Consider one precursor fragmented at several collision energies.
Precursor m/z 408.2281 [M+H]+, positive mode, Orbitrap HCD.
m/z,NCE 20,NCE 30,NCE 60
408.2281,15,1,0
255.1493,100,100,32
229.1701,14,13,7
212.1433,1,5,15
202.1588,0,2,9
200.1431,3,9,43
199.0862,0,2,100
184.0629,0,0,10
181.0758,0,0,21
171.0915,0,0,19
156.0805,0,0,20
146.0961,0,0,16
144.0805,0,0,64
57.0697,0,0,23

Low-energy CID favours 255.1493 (C16H19N2O+), whereas high-energy CID favours 199.0862 (C12H11N2O+).
Which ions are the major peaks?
255.1493 C16H19N2O+, 229.1701 C15H21N2+, 212.1433 C15H18N+, 200.1431 C14H18N+, 199.0862 C12H11N2O+, 184.0629 C11H8N2O+, 181.0758 C12H9N2+, 171.0915 C11H11N2+
Which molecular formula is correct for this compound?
C24H29N3O3
Proposed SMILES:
COc1ccc(OC)c(NC(=O)N2CCc3cn(CC(C)C)c4cccc(c34)C2)c1
